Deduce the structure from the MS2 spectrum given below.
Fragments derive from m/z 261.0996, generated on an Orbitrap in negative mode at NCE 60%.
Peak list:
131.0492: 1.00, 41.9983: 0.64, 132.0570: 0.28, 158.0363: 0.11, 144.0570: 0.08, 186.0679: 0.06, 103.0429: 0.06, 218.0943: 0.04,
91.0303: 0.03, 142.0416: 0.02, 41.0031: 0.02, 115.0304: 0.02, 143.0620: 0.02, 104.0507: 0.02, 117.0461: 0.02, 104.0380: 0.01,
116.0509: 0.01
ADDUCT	[M-H]-
FORMULA	C12H14N4O3
SMILES	COCCC(=O)Nc1ccc2[nH]nc(C(N)=O)c2c1
